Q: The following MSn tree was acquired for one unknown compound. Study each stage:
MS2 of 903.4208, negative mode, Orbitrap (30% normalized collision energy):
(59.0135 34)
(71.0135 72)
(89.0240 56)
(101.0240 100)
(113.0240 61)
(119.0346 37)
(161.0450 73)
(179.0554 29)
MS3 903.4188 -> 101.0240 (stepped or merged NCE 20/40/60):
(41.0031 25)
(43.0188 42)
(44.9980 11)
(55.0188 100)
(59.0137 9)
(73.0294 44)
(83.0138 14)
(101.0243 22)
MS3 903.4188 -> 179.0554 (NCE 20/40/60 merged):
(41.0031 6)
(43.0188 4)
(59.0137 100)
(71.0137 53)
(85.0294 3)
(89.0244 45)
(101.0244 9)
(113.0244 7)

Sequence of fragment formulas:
C43H67O20- -(C39H62O17)-> C4H5O3-
C43H67O20- -(C37H56O14)-> C6H11O6-
{"adduct": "[M+HCOO]-", "formula": "C42H66O18", "np_class": "Terpenoids > Steroids", "smiles": "C1(=O)C=C(C2CCC3(O)C4CCC5CC(OC6OC(C)C(OC7OC(COC8OC(CO)C(O)C(O)C8O)C(O)C(O)C7O)C(OC)C6O)CCC5(C)C4CCC23C)CO1", "name": "Thevetin B", "main_genus": "Thevetia"}
